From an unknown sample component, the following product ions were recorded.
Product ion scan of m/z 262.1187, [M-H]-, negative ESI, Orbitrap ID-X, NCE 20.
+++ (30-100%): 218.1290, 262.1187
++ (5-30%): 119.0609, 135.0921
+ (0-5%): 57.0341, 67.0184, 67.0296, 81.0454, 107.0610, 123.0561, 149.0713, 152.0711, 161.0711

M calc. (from [M-H]-): 262.1187 + 1.0073 = 263.1260 Da
At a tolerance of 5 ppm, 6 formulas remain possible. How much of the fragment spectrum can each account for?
C7H18N7O2P +0.1 ppm, 22%
C8H18ClN7O -0.6 ppm, 16%
C8H17F4N3O2 +1.1 ppm, 2%
C11H19F2N3S -3.0 ppm, 21%
C13H17N3O3 -3.9 ppm, 100%
The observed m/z 135.0921 matches C8H11N2-, which is contained in C13H17N3O3 and absent from C7H18N7O2P.
Best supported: C13H17N3O3, mass error -3.9 ppm, RDBE 7.
Here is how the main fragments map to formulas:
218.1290 C12H16N3O-, loss of carbon dioxide (CO2)
135.0921 C8H11N2-, loss of C5H5NO3
119.0609 C7H7N2-, loss of C6H9NO3
81.0454 C4H5N2-, loss of C9H11NO3
57.0341 C3H5O-, loss of C10H11N3O2
ID: C1CC1N1C(=O)CCC(C(=O)O)C1c1cncn1C  FORMULA: C13H17N3O3
